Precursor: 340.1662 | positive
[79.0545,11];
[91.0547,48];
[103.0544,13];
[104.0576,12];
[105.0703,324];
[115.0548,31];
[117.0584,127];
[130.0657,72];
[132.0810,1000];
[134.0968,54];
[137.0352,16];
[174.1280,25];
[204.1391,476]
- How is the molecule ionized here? [M+H]+
- Formulas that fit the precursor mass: C14H24F3N3OS (-0.9 ppm), C19H21N3O3 (+1.9 ppm), C16H25ClF3NO (+3.7 ppm), C14H30ClN3S2 (+5.8 ppm); 44 CHNOPSFCl formulas within 10 ppm
- Molecular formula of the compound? C19H21N3O3
- Which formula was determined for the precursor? C19H22N3O3+
- What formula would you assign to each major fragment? 204.1391 C13H18NO+; 134.0968 C9H12N+; 132.0810 C9H10N+; 130.0657 C9H8N+; 117.0584 C8H7N+; 115.0548 C9H7+; 105.0703 C8H9+; 91.0547 C7H7+
- Key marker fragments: 91.0547 = benzyl/tropylium
- Predicted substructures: tertiary amine; benzene ring; morpholine; furan
- Give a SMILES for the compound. CC1(C)COC(c2ccccc2)CN1Cc1nnc(-c2ccco2)o1
- Which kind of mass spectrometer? Bruker timsTOF Pro 2
- Which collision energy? 40 eV
- Collision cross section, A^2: 186.1
